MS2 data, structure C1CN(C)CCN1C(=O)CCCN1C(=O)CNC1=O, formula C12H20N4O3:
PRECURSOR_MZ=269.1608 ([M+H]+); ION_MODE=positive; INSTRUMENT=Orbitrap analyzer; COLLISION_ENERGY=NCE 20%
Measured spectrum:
s > 30 % | 269.161 [C12H21N4O3+] 101.107 [C5H13N2+]
m 5–30 % | 169.061 [C7H9N2O3+] 226.119 [C10H16N3O3+] 141.066 [C6H9N2O2+]
w ≤ 5 % | 126.055 [C6H8NO2+]
